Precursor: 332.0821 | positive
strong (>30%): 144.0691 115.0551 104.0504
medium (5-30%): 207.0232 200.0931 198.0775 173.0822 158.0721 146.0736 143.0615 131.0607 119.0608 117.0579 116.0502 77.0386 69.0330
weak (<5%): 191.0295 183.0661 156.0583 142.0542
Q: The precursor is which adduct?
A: [M+H]+
Q: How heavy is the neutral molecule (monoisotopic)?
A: 331.0739
Q: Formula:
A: C14H13N5O3S
Q: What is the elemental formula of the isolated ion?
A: C14H14N5O3S+
Q: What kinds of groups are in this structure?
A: sulfonamide; benzene ring; pyrazole
Q: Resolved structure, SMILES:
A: O=S(=O)(Nc1noc(C2CC2)n1)c1cnn(-c2ccccc2)c1
Q: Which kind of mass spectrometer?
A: Bruker timsTOF Pro 2
Q: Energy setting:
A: 40 eV
Q: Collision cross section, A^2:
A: 180.6
